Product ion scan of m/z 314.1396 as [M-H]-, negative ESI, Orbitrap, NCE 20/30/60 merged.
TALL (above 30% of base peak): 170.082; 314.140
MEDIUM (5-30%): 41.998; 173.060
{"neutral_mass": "315.1471", "candidate_formulas": "C18H21NO4 (-0.6 ppm), C13H22ClN5O2 (+2.1 ppm), C13H24F3NO2S (-3.5 ppm), C19H17N5 (-4.8 ppm); 19 CHNOPSFCl formulas within 5 ppm", "formula": "C18H21NO4", "precursor_ion": "C18H20NO4-", "fragments": "173.060 C11H9O2-; 170.082 C8H12NO3-; 41.998 CNO-", "smiles": "O=C(NCC(O)c1ccc(-c2ccco2)cc1)C1CCOCC1"}
